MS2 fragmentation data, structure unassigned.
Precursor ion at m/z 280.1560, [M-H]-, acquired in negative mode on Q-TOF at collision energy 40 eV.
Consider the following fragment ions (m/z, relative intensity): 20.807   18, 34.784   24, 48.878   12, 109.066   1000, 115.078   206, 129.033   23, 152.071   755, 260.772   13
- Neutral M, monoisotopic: 281.1627
- Key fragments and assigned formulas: 152.071 C8H10NO2-; 115.078 C6H11O2-; 109.066 C7H9O-
- Fragment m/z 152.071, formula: C8H10NO2-
- Identify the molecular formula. C15H23NO4
- DBE: 5
- Notes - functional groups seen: carboxylic acid, amide, furan
- Best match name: 2-ethyl-2-{[(5-ethyl-3-methylfuran-2-yl)formamido]methyl}butanoic acid
- Inferred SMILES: CCc1cc(C)c(C(=O)NCC(CC)(CC)C(=O)O)o1
